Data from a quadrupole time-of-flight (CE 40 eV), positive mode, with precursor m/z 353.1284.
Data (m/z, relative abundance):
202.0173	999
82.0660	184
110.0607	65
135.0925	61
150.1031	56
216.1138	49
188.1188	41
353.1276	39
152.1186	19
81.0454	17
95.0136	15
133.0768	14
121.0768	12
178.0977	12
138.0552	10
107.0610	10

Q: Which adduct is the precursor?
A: [M+H]+
Q: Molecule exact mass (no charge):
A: 352.1205
Q: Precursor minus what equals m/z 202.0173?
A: C8H13N3
Q: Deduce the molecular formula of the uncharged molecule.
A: C15H20N4O4S
Q: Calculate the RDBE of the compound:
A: 8
Q: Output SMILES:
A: CN(C)S(=O)(=O)c1cc(C(=O)N2CCCC(c3ccn[nH]3)C2)co1
